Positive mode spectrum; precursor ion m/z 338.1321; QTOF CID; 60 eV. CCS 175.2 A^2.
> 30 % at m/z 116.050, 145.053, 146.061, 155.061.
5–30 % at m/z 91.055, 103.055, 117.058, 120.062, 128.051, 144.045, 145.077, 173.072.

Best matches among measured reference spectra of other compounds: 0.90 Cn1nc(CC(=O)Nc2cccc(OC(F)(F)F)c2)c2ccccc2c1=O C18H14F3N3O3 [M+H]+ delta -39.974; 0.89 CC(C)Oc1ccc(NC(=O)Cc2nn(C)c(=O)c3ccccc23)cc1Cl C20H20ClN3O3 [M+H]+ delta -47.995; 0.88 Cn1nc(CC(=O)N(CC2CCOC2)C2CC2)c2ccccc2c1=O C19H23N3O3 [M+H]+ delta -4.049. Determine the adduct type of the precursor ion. [M+H]+. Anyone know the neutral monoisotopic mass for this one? 337.1238. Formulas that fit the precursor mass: C16H17F2N3O3 (+3.0 ppm), C16H20FN3O2S (-3.6 ppm), C9H14F3N9O2 (+7.6 ppm); 58 CHNOPSFCl formulas within 10 ppm. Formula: C16H17F2N3O3. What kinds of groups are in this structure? amide; alcohol; benzene ring; pyrrolidine. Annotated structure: O=C(Cc1nn(C)c(=O)c2ccccc12)N1CC(F)(F)CC1CO.
